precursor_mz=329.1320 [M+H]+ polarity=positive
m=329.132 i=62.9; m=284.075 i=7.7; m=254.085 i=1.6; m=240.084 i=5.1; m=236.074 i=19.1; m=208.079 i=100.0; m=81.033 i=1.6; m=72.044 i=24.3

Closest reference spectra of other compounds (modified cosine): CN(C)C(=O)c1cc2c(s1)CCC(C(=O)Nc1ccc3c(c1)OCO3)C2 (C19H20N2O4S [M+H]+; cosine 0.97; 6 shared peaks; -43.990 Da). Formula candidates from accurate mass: C18H20N2O2S (+0.5 ppm), C15H24ClF3S (+2.4 ppm), C13H20F4N2OS (+4.5 ppm); 29 CHNOPSFCl formulas within 5 ppm. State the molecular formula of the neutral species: C18H20N2O2S. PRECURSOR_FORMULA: C18H21N2O2S+. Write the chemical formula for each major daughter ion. 284.075 C16H14NO2S+, 240.084 C15H14NS+, 236.074 C12H14NO2S+, 208.079 C11H14NOS+, 72.044 C3H6NO+. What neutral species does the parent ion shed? C2H7N (dimethylamine or ethylamine) to 284.075. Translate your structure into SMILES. s1c(C(=O)N(C)C)cc2c1CCC(C(=O)Nc1ccccc1)C2. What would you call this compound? N2,N2-DIMETHYL-N5-PHENYL-4,5,6,7-TETRAHYDRO-1-BENZOTHIOPHENE-2,5-DICARBOXAMIDE. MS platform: Orbitrap ID-X. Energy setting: NCE 20.
